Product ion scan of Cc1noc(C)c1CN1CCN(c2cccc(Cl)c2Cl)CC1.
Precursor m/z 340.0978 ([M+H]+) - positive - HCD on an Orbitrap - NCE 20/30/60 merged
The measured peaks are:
43.0177 (6), 68.0491 (99, C4H6N+), 110.0596 (100, C6H8NO+), 153.0339 (2), 188.0027 (6, C8H8Cl2N+), 229.0294 (10, C10H11Cl2N2+), 231.0451 (32, C10H13Cl2N2+), 340.0975 (15, C16H20Cl2N3O+)
